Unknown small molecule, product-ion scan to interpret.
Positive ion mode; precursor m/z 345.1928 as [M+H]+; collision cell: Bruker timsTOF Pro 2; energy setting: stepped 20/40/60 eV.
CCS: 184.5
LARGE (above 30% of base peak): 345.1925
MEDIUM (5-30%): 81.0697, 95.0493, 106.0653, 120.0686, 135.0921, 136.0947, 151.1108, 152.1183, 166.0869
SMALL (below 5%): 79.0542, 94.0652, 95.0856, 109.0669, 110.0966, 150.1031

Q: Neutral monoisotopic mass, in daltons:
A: 344.1848
Q: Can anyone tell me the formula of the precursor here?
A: C18H25N4O3+
Q: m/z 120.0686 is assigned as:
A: C7H8N2+
Q: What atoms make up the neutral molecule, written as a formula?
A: C18H24N4O3
Q: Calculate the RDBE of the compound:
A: 9
Q: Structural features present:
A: amide, imide, pyridine
Q: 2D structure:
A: CN(C)c1cc(CNC(=O)CN2C(=O)C3CCCCC3C2=O)ccn1
